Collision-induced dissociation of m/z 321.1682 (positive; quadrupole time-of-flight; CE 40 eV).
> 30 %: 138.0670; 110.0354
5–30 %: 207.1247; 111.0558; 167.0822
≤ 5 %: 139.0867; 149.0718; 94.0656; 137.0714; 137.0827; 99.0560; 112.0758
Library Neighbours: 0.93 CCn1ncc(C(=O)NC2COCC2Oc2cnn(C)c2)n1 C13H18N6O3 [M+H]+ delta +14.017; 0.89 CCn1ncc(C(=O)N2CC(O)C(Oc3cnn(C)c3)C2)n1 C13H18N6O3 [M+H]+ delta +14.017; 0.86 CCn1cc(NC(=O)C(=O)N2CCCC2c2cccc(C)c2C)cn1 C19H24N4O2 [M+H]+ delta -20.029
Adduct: [M+H]+
Neutral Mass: 320.1597
Candidate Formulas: C22H24S (+3.3 ppm), C14H20N6O3 (+3.9 ppm), C19H22F2O2 (+6.7 ppm); 31 CHNOPSFCl formulas within 10 ppm
Formula: C14H20N6O3
Smiles: CCn1nc(C)c(C(=O)NC2COCC2Oc2cnn(C)c2)n1
